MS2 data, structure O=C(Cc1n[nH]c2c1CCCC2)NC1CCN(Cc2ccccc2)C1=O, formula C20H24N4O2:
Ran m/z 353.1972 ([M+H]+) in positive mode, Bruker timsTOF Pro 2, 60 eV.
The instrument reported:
```text
135.0921:1.00
91.0547:0.55
163.0870:0.27
107.0608:0.22
121.0401:0.06
108.0812:0.05
81.0704:0.04
80.0501:0.03
```
